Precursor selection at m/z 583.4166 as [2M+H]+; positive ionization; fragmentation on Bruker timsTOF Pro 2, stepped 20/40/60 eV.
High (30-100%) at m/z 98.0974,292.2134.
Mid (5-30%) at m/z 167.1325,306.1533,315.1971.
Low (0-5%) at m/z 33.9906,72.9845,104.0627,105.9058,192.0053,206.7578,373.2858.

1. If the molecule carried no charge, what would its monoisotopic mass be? 291.2059
2. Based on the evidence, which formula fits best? C15H25N5O
3. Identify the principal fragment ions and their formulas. 292.2134 C15H26N5O+; 98.0974 C6H12N+
4. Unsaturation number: 6
5. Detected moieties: amide; primary amine; piperidine
6. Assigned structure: NC1(C(=O)N2CCCC(Cn3cncn3)C2)CCCCC1
7. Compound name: 1-{3-[(1H-1,2,4-triazol-1-yl)methyl]piperidine-1-carbonyl}cyclohexan-1-amine
